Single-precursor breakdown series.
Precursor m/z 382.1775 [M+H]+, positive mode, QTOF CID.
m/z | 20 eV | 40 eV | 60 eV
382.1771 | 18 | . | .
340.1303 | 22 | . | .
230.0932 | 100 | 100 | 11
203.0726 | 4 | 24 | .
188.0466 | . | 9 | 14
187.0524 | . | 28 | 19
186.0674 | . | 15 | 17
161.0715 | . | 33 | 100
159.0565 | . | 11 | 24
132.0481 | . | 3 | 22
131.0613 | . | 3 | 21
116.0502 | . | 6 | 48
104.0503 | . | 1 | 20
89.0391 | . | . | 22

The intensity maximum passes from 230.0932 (C12H12N3O2+) at low energy to 161.0715 (C9H9N2O+) at high energy.
Question: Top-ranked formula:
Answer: C21H23N3O4
Question: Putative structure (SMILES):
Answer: CC(C)c1noc2nc(C3CC3)cc(C(=O)N3CCOCC3c3ccco3)c12
